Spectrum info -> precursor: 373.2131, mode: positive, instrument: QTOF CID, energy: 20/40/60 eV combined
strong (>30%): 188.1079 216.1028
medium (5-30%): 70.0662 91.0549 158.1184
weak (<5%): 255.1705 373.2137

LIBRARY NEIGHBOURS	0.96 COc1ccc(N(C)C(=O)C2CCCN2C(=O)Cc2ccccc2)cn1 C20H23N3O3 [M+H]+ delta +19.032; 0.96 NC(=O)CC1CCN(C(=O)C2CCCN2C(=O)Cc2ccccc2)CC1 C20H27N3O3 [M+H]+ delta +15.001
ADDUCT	[M+H]+
FORMULA	C21H28N2O4
DIAGNOSTIC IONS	91.0549 = benzyl/tropylium; 70.0662 = pyrrolinium (proline/pyrrolidine immonium)
SMILES	O=C(O)CCC1CCCN(C(=O)C2CCCN2C(=O)Cc2ccccc2)C1
